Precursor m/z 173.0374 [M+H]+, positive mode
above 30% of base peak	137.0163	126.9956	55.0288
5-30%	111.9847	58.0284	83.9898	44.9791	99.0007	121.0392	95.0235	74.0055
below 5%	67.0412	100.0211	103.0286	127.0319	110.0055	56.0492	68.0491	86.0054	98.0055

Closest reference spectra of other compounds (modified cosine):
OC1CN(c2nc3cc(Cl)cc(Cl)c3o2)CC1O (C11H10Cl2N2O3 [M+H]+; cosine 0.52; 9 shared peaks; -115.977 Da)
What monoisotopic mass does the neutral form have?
172.0306
Neutral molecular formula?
C6H8N2O2S
Label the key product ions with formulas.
137.0163 C6H5N2S+; 127.0319 C5H7N2S+; 126.9956 C4H3N2OS+; 111.9847 C4H2NOS+; 99.0007 C3H3N2S+; 83.9898 C3H2NS+
Structure, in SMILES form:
N(CC)c1scnc1C(=O)O
Which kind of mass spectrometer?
Orbitrap ID-X
Collision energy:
60% (normalized)
